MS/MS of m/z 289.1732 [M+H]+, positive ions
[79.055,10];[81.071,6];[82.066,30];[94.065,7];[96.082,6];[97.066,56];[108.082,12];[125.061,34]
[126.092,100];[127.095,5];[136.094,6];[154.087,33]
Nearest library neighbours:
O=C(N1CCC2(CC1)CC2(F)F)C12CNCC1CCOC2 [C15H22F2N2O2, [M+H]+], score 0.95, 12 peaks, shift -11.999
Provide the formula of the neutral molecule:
C14H22F2N2O2
Parent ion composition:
C14H23F2N2O2+
Identity:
rac-1-[(3aR,7aR)-octahydropyrano[3,4-c]pyrrole-3a-carbonyl]-4,4-difluoroazepane
Elucidated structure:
C1CN(C(=O)C23CNCC2CCOC3)CCC(F)(F)C1
Instrument:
Bruker timsTOF Pro 2
Energy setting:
40 eV
CCS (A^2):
162.9
